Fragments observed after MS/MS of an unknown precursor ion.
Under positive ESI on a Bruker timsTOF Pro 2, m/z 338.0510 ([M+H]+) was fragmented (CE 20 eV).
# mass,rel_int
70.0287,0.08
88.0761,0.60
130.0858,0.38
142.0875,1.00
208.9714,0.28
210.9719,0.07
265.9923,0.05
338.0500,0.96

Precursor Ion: C14H17BrN3O2+
Fragments: 208.9714 C8H6BrN2+; 142.0875 C7H12NO2+; 130.0858 C6H12NO2+; 88.0761 C4H10NO+; 70.0287 C3H4NO+
Formula: C14H16BrN3O2
Rdbe: 8
Groups: amide; aniline nitrogen; nitrile; benzene ring; morpholine; aryl bromide
Smiles: N#Cc1c(Br)cccc1NCCC(=O)N1CCOCC1
